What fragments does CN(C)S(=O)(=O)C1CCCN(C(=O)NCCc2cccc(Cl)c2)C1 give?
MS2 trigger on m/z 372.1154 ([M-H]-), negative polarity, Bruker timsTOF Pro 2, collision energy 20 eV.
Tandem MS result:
MEDIUM (5-30%): 197.0480 [C9H10ClN2O-]	263.0957 [C14H16ClN2O-]	327.0573 [C14H16ClN2O3S-]	372.1168 [C16H23ClN3O3S-] | TALL (30-100%): 108.0124 [C2H6NO2S-]	162.0586 [C6H12NO2S-]
